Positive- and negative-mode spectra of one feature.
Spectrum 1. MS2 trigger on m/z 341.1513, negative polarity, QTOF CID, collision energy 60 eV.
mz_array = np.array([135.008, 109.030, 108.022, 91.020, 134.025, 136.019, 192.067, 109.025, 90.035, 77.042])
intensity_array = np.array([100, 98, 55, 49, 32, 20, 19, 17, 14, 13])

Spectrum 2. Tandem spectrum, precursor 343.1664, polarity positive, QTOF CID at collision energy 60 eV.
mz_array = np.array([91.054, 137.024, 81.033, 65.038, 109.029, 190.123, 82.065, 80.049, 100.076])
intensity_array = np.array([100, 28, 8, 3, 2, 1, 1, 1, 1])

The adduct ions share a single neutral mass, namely 342.1586 from 341.1513 as [M-H]-, 342.1591 from 343.1664 as [M+H]+.
FORMULA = C19H22N2O4
FRAGMENTS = from the [M-H]- precursor, 135.008 C7H3O3-; 134.025 C7H4NO2-; 109.030 C6H5O2-; 108.022 C6H4O2-; 91.020 C6H3O-
SMILES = O=C(NCC1CC(O)CN1Cc1ccccc1)c1ccc(O)cc1O
